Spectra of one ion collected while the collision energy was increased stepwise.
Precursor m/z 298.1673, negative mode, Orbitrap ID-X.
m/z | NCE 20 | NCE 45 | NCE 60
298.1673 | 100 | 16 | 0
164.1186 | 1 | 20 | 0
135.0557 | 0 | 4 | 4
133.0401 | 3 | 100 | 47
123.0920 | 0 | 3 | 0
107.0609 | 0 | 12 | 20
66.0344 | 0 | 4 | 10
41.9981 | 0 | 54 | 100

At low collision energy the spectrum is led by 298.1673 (C16H20N5O-); at high energy, 41.9981 (CNO-) takes over.
1. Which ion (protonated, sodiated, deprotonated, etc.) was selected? [M-H]-
2. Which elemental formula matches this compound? C16H21N5O
3. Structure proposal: Cc1cc(NC(=O)N2CCC(Cc3cnn(C)c3)C2)ccn1
